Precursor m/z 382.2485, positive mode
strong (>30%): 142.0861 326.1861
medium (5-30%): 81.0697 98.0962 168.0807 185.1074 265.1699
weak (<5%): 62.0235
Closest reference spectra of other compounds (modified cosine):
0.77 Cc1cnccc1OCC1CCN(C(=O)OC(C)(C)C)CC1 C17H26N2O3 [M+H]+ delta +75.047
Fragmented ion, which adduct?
[M+H]+
Possible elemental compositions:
C23H31N3O2 (-1.1 ppm), C15H33ClFN7O (-1.8 ppm), C18H31F4N3O (+2.4 ppm), C18H34F3N3S (-3.5 ppm), C16H36FN5S2 (+4.2 ppm); 15 CHNOPSFCl formulas within 5 ppm
What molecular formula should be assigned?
C23H31N3O2
Which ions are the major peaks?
326.1861 C19H24N3O2+; 168.0807 C12H10N+; 142.0861 C7H12NO2+
Which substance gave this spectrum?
tert-Butyl ((1r,4r)-4-((3-(pyridin-4-yl)benzyl)amino)cyclohexyl)carbamate
Structure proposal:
CC(C)(C)OC(=O)NC1CCC(NCc2cccc(-c3ccncc3)c2)CC1
Instrument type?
Orbitrap ID-X
CE:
NCE 30
